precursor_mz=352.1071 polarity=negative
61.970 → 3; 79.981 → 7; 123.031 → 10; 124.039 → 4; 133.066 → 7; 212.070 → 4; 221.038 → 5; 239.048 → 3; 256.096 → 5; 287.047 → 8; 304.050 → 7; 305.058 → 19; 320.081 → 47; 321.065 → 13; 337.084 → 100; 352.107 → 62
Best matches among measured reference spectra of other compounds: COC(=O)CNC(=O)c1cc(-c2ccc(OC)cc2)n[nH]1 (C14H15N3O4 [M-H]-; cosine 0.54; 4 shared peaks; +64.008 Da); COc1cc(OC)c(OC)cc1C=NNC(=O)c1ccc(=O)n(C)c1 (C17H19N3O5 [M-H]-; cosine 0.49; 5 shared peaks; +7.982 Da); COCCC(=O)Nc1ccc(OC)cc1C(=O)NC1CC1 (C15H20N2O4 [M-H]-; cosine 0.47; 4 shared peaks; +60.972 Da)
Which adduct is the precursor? [M-H]-
Assigned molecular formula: C14H19N5O4S
Assigned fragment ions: 337.084 C13H15N5O4S-; 320.081 C13H14N5O3S-; 305.058 C14H13N2O4S-
Total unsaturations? 8
What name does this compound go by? Gefapixant
Any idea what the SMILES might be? COc1cc(C(C)C)c(Oc2cnc(N)nc2N)cc1S(N)(=O)=O
Which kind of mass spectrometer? Orbitrap ID-X
Which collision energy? merged NCE 20/30/60
